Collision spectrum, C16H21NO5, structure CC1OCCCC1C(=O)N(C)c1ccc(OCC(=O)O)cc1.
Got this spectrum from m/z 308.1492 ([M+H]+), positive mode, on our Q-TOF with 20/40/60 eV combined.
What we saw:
strong (>30%): 180.0663 [C9H10NO3+] 308.1496 [C16H22NO5+]
medium (5-30%): 71.0494 [C4H7O+] 93.0581 [C6H7N+] 99.0811 [C6H11O+] 121.0532 [C7H7NO+] 122.0605 [C7H8NO+] 127.0761 [C7H11O2+] 182.0813 [C9H12NO3+] 208.0608 [C10H10NO4+] 234.0764 [C12H12NO4+] 290.1389 [C16H20NO4+]
Collision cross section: 170.9
